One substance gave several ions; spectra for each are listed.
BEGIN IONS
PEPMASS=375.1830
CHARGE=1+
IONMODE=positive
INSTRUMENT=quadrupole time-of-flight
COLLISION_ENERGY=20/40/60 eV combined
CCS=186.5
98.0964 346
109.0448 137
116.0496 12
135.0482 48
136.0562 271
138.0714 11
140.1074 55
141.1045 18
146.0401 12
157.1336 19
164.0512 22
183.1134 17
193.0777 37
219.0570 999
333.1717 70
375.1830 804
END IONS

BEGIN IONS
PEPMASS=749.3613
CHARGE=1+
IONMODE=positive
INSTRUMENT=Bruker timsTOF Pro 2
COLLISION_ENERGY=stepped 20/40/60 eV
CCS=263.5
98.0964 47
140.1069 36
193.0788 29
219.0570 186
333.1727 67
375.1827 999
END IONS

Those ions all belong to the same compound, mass 374.1757 from 375.1830 as [M+H]+, 374.1770 from 749.3613 as [2M+H]+.
Q: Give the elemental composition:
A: C19H23FN4O3
Q: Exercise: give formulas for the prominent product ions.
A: from the [M+H]+ precursor, 333.1717 C17H22FN4O2+; 219.0570 C11H8FN2O2+; 140.1074 C8H14NO+; 109.0448 C7H6F+; 98.0964 C6H12N+
Q: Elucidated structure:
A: N1(C(C)=O)CCC(CNC(=O)c2nn(-c3ccc(F)cc3C)cc2O)CC1
